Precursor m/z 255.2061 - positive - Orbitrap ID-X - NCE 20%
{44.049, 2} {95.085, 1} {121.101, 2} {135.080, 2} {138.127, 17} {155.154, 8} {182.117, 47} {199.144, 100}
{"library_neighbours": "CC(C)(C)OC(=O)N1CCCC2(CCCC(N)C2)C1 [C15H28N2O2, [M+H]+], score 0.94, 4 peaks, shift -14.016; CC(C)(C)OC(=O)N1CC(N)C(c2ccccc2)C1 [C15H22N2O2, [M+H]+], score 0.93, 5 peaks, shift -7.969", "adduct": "[M+H]+", "neutral_mass": "254.1994", "candidate_formulas": "C14H26N2O2 (-2.4 ppm), C7H23FN8O (+3.7 ppm)", "formula": "C14H26N2O2", "fragments": "199.144 C10H19N2O2+, 182.117 C10H16NO2+, 138.127 C9H16N+", "smiles": "C12(CCC(N)C1)CCN(C(=O)OC(C)(C)C)CC2"}
